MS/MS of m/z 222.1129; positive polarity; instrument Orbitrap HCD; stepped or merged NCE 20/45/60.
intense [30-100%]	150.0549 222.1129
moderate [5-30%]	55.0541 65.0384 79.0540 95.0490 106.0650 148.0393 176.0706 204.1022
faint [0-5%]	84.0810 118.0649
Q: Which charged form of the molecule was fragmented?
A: [M+H]+
Q: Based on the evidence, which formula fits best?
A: C12H15NO3
Q: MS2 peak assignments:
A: 204.1022 C12H14NO2+; 176.0706 C10H10NO2+; 150.0549 C8H8NO2+; 148.0393 C8H6NO2+; 106.0650 C7H8N+; 79.0540 C6H7+; 65.0384 C5H5+; 55.0541 C4H7+
Q: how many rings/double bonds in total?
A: 6
Q: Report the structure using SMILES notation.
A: O=C(O)c1ccc(N2CCC(O)CC2)cc1
